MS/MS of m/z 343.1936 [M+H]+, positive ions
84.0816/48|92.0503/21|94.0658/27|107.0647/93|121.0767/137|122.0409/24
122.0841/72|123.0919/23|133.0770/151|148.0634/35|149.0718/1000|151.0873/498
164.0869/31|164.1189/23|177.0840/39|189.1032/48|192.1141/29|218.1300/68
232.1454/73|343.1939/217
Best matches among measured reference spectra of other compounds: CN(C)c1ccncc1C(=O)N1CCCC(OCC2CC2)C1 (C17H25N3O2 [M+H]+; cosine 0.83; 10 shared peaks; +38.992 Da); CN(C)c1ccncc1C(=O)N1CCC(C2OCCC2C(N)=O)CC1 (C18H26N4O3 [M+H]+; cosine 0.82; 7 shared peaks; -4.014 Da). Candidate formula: C19H23FN4O. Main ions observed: 232.1454 C13H18N3O+, 151.0873 C8H11N2O+, 149.0718 C8H9N2O+. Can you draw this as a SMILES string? CN(C)c1ccncc1C(=O)N1CCC(Nc2ccc(F)cc2)CC1. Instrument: Bruker timsTOF Pro 2. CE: 40 eV. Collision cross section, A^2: 188.7.
